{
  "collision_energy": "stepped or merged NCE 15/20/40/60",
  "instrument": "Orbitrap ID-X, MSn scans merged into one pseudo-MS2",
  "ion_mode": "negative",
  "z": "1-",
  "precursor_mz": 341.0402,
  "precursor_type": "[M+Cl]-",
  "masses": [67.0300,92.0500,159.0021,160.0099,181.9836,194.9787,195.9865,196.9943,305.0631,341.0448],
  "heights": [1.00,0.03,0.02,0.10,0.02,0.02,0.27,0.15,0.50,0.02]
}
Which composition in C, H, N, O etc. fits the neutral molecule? C14H15ClN4S
Formula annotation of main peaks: 305.0631 C14H14ClN4S-; 196.9943 C8H6ClN2S-; 195.9865 C8H5ClN2S-; 160.0099 C8H4N2S-; 67.0300 C3H3N2-
Double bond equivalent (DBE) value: 9
Give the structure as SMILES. Cc1cc(Cl)cc2sc(NCCCn3ccnc3)nc12
